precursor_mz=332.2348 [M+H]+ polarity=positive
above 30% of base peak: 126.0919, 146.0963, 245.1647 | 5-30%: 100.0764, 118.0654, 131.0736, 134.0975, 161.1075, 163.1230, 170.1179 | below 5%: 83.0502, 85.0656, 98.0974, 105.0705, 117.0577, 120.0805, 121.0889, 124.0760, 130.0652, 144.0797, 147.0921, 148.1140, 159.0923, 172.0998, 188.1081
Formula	C19H29N3O2
Fragments	245.1647 C15H21N2O+; 146.0963 C10H12N+; 126.0919 C7H12NO+
Smiles	CN1CCN(C(=O)CCCCN2CCOCC2)Cc2ccccc21
Instrument	Bruker timsTOF Pro 2
Collision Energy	40 eV
Ccs	180.5
